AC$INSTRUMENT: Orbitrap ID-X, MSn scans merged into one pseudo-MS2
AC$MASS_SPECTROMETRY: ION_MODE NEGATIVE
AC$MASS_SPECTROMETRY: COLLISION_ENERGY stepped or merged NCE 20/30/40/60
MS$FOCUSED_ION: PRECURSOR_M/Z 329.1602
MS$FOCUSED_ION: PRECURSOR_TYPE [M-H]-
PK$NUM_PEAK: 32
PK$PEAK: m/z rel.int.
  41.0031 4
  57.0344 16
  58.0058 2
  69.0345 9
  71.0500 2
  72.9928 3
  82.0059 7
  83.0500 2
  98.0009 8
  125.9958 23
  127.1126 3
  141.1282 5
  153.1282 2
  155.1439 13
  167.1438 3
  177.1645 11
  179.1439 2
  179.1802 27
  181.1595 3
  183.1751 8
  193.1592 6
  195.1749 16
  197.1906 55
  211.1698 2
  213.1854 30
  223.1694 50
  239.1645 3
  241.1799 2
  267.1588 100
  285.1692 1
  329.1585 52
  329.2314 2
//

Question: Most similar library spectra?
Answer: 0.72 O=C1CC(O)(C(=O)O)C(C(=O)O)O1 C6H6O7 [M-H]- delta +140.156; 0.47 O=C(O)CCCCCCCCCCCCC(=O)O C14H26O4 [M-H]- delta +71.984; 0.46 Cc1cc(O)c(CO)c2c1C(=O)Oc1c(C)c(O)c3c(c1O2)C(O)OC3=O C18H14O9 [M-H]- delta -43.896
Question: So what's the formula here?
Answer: C16H26O7
Question: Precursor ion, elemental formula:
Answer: C16H25O7-
Question: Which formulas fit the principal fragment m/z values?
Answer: 267.1588 C15H23O4-, 223.1694 C14H23O2-, 197.1906 C13H25O-
Question: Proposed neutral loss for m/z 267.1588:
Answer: CH2O3
Question: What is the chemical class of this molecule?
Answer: Organic acids and derivatives > Carboxylic acids and derivatives > Tricarboxylic acids and derivatives
Question: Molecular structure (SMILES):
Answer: CCCCCCCCCCC1C(=O)OC(C(=O)O)C1(O)C(=O)O
